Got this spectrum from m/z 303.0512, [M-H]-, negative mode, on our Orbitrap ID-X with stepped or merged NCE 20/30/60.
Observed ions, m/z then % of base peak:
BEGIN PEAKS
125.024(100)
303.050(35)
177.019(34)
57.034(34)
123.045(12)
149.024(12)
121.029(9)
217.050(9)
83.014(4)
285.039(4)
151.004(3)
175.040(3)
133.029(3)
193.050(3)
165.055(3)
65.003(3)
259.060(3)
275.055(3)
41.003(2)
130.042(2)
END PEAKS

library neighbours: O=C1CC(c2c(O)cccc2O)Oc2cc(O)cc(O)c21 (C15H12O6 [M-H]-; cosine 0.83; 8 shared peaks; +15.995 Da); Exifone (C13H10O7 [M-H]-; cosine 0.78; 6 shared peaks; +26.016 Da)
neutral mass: 304.0583
formula: C15H12O7
fragments: 177.019 C9H5O4-; 149.024 C8H5O3-; 125.024 C6H5O3-; 123.045 C7H7O2-; 121.029 C7H5O2-
class: Phenylpropanoids and polyketides > Flavonoids > Flavans
np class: Shikimates and Phenylpropanoids > Flavonoids
smiles: O=C1c2c(O)cc(O)cc2OC(c2c(O)cccc2O)C1O
main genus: Scutellaria
